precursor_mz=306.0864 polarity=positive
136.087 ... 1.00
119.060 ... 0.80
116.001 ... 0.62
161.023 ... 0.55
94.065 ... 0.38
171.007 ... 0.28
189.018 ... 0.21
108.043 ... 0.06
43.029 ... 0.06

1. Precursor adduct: [M+H]+
2. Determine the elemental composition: C12H12ClN7O
3. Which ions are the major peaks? 171.007 C5H4ClN4O+, 136.087 C7H10N3+, 119.060 C7H7N2+, 108.043 C4H4N4+, 94.065 C6H8N+
4. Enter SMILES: c1cccc(NC(N)=NC(=O)c2nc(Cl)c(N)nc2N)c1
5. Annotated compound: 3,5-diamino-6-chloro-N-(N-phenylcarbamimidoyl)pyrazine-2-carboxamide
6. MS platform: Orbitrap ID-X
7. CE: NCE 60%
